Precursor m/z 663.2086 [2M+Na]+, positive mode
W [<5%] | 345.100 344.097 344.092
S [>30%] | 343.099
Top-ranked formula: C15H14F2N4O2. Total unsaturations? 10. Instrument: Bruker timsTOF Pro 2. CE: 20/40/60 eV combined.
